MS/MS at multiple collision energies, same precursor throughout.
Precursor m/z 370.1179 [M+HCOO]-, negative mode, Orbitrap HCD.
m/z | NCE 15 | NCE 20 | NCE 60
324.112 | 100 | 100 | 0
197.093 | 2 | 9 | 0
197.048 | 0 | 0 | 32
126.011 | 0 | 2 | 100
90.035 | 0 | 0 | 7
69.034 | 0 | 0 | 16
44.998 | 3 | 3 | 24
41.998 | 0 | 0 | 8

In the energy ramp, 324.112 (C15H19ClN3O3-) starts as the base peak and 126.011 (C6H5ClN-) ends as it.
fragments	324.112 C15H19ClN3O3-; 197.048 C9H10ClN2O-; 126.011 C6H5ClN-; 69.034 C4H5O-
formula	C15H20ClN3O3
smiles	CC(C(=O)Nc1ccccc1Cl)N1CCC(O)(C(N)=O)CC1
